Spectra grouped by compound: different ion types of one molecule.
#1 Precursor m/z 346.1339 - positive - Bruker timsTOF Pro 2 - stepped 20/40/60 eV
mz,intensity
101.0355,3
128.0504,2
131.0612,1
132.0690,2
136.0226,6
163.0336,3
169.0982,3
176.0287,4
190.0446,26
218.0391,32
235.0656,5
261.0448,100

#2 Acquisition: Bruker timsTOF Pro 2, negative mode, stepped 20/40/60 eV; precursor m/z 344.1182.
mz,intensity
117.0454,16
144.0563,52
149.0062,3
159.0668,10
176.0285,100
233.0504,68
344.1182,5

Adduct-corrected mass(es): 345.1266 from 346.1339 as [M+H]+, 345.1255 from 344.1182 as [M-H]-.
Formula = C16H19N5O2S
Fragments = from the [M-H]- precursor, 233.0504 C10H9N4OS-; 176.0285 C8H6N3S-
Smiles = c1(-n2cnnc2SCC(=O)NC(=O)NC2CCCC2)ccccc1
